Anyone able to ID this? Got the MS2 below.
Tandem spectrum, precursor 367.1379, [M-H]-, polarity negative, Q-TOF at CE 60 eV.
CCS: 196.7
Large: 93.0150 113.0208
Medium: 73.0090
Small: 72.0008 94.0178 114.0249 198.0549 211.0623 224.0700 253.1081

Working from [M-H]-: M = 367.1379 + 1.0073 = 368.1452 Da.
Mass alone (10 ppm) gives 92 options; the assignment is C20H18F2N4O, error +0.8 ppm, RDBE 13.
Fragment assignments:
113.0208 C6H3F2-, loss of C14H14N4O
93.0150 C6H2F-, loss of C14H15FN4O
Rough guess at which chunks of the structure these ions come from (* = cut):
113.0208 *c1cc(F)cc(F)c1
Formula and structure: C20H18F2N4O; O=C(Nc1ccc(-c2nnc3n2CCCCC3)cc1)c1cc(F)cc(F)c1
